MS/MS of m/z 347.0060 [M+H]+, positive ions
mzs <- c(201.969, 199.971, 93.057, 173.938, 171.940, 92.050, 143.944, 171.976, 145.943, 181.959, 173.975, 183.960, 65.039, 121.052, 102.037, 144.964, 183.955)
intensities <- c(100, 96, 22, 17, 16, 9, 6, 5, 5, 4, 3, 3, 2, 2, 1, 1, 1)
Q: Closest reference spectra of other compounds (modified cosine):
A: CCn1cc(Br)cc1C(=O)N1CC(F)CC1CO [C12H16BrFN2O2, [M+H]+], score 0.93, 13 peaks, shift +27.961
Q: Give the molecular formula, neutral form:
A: C12H15BrN2O3S
Q: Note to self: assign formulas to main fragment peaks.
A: 199.971 C7H7BrNO+; 171.940 C5H3BrNO+; 93.057 C6H7N+
Q: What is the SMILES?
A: CCn1cc(Br)cc1C(=O)NC1(C(=O)O)CCSC1
Q: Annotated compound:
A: 3-(4-bromo-1-ethyl-1H-pyrrole-2-amido)thiolane-3-carboxylic acid
Q: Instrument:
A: Bruker timsTOF Pro 2
Q: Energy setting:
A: 40 eV
Q: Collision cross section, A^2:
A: 168.9
